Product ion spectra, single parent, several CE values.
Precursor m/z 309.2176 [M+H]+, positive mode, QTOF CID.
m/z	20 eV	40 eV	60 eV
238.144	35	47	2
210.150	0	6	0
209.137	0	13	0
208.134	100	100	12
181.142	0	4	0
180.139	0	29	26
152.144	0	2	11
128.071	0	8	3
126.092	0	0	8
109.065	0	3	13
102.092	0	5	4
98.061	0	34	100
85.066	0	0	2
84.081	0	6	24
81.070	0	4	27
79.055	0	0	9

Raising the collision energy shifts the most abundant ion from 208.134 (C12H18NO2+) to 98.061 (C5H8NO+).
Fragmentation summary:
238.144 C13H20NO3+; 208.134 C12H18NO2+; 180.139 C11H18NO+; 152.144 C10H18N+; 109.065 C7H9O+; 98.061 C5H8NO+; 84.081 C5H10N+; 81.070 C6H9+
Anyone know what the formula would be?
C17H28N2O3
Output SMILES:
O=C(C1CCCCC1C(=O)N1CCCC(O)C1)N1CCCC1
